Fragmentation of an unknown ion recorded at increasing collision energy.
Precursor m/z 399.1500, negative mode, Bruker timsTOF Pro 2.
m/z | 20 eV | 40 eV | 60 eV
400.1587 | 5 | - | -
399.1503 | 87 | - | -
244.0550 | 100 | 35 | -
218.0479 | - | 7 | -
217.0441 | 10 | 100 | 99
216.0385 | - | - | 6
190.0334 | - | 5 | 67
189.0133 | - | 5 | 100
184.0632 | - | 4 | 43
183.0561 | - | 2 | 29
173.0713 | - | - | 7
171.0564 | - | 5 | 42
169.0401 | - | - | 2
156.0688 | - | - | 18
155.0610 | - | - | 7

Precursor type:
[M-H]-
State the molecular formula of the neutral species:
C20H24N4O3S
Deduced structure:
CC1(CNC(=O)Nc2nc(-c3ccc4c(c3)CCC(=O)N4)cs2)CCOCC1
